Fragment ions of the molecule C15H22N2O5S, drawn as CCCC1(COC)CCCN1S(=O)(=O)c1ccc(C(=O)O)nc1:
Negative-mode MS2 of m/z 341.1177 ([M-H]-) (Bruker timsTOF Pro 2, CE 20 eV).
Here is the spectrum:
64.9706 [3][HO2S-]  140.9891 [16][C5H3NO2S-]  220.1010 [100][C9H18NO3S-]  297.1280 [71][C14H21N2O3S-]  341.1184 [59][C15H21N2O5S-]
